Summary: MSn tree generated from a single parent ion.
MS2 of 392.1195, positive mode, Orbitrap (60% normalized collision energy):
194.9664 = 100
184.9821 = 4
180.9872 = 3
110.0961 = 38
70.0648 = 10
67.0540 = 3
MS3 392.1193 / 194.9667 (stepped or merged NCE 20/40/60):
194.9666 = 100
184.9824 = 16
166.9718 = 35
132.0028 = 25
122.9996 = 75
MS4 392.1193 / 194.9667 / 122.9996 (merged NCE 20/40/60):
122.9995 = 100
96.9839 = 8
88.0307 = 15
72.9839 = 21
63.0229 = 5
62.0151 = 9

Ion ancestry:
C19H23ClN3O2S+, minus C10H19N3O gives C9H4ClOS+
Ion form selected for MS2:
[M+H]+
Which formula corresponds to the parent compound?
C19H22ClN3O2S
Q: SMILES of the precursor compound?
NC(=O)C1CCCN1C1CCN(C(=O)c2cc3c(Cl)cccc3s2)CC1
